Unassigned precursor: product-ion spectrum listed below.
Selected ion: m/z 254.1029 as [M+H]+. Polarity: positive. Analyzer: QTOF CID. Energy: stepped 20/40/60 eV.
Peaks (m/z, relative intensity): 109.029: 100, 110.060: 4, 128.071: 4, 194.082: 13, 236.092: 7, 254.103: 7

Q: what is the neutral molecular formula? C12H15NO5
Please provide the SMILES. Cc1ccc(C(=O)N2CCOC(CC(=O)O)C2)o1
